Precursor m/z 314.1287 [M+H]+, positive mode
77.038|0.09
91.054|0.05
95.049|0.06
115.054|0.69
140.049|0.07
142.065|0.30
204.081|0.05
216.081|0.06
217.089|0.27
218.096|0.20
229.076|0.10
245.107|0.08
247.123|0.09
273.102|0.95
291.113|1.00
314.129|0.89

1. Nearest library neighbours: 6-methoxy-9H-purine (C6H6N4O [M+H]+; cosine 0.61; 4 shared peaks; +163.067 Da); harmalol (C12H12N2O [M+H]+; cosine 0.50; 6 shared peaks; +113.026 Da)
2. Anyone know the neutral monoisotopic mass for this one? 313.1215
3. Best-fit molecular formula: C20H15N3O
4. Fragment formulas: 273.102 C18H13N2O+, 247.123 C17H15N2+, 229.076 C16H9N2+, 217.089 C16H11N+, 77.038 C6H5+
5. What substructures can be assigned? ketone; nitrile; benzene ring; pyrazole
6. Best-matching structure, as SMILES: N#CCC(=O)c1nn(-c2ccccc2)c2c1CCc1ccccc1-2
7. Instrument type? Orbitrap ID-X, MSn scans merged into one pseudo-MS2
8. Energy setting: stepped or merged NCE 20/30/40/60
